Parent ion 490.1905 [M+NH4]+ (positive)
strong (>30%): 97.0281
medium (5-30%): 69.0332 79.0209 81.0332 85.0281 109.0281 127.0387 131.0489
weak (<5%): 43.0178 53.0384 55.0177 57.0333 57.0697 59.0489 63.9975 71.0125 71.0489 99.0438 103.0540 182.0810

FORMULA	C21H28O12
PRECURSOR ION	C21H32NO12+
FRAGMENTS	131.0489 C9H7O+; 97.0281 C5H5O2+; 85.0281 C4H5O2+; 81.0332 C5H5O+; 69.0332 C4H5O+
RDBE	8
CLASS	Cinnamic acid esters
GROUPS	ester; alcohol; glycoside; benzene ring
SMILES	O=C(C=Cc1ccccc1)OC1C(CO)OC(CO)(OC2OC(CO)C(O)C(O)C2O)C1O
INSTRUMENT	Orbitrap ID-X
COLLISION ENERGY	NCE 60%
